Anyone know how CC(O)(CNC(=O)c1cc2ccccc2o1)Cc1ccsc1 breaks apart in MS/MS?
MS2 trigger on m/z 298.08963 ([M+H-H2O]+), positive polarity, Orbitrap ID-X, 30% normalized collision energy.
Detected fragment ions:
- +++ (> 30 %): 145.02817 137.04167
- ++ (5–30 %): 174.05501
- + (≤ 5 %): 157.06456 97.01028
